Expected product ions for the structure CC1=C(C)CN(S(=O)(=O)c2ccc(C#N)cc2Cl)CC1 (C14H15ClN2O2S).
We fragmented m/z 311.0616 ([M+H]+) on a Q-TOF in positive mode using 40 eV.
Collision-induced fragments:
95.086 / 4 [C7H11+]
96.082 / 2 [C6H10N+]
100.019 / 11 [C7H2N+]
123.996 / 2
126.011 / 2
135.995 / 73 [C7H3ClN+]
151.990 / 10
154.007 / 6
164.002 / 100
199.957 / 42 [C7H3ClNO2S+]
Collision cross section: 167.3
